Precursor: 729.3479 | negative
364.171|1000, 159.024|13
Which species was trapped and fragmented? [2M-H]-
What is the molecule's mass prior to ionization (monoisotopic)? 365.1773
Molecular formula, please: C18H27N3O3S
Tentative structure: C(CNC(=O)c1cc(S(N)(=O)=O)cn1C)C12CC3CC(CC(C3)C1)C2
Instrument: Bruker timsTOF Pro 2
Energy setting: 40 eV
CCS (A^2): 256.2
